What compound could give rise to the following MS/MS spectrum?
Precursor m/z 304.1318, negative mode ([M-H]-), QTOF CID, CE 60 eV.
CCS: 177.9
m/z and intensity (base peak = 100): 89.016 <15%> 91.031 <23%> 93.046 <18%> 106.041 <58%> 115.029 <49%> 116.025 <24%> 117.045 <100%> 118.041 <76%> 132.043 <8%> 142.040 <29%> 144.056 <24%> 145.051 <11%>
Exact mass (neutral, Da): 305.1389
Precursor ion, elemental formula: C16H14N7-
Peak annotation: 118.041 C6H4N3-; 117.045 C7H5N2-; 115.029 C7H3N2-
Interpret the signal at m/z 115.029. C7H3N2-
Determine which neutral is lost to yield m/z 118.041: C10H10N4
Formula: C16H15N7
What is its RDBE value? 13
What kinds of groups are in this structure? nitrile; pyridine; pyrazole
Q: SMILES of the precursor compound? Cc1cc2c(N3CC(Nc4ncccc4C#N)C3)nccn2n1
